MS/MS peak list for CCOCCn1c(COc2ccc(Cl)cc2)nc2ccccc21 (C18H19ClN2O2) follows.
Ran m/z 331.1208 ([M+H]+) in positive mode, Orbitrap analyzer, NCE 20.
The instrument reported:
132.0679:34[C8H8N2+] 160.0993:59[C10H12N2+] 175.0865:4[C10H11N2O+] 203.1180:6[C12H15N2O+] 204.1257:5[C12H16N2O+] 331.1212:100[C18H20ClN2O2+]
